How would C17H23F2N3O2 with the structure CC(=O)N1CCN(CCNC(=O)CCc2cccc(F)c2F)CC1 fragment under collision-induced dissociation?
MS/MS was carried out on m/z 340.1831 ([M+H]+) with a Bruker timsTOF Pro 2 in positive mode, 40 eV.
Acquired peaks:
m/z 212.0890 999, 168.0631 51, 141.0520 290, 127.0361 69, 113.1084 31, 112.0764 21
Collision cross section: 173.8
